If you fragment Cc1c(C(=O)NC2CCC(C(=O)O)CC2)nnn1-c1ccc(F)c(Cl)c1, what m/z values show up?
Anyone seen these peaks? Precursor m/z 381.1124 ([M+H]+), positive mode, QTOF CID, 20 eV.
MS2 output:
m/z | rel_int
81.070 | 18
109.065 | 13
127.076 | 7
142.087 | 5
149.064 | 7
170.017 | 6
182.018 | 6
184.033 | 52
185.030 | 23
199.044 | 7
210.013 | 32
212.028 | 11
227.039 | 34
238.019 | 26
255.045 | 100
310.097 | 4
311.096 | 9
325.112 | 6
353.107 | 12
381.113 | 30
